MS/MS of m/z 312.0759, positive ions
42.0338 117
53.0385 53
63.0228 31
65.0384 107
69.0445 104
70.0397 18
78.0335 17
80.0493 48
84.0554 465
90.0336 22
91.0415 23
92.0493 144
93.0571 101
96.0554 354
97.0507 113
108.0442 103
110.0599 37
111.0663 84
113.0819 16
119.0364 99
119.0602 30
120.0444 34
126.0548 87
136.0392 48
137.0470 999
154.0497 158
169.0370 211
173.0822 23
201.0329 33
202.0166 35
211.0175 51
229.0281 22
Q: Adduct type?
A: [M+H]+
Q: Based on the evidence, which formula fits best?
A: C11H13N5O4S
Q: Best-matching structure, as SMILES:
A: Cc1ncc(S(=O)(=O)NCc2nncn2C)cc1C(=O)O
Q: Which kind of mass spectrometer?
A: Orbitrap ID-X
Q: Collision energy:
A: NCE 60
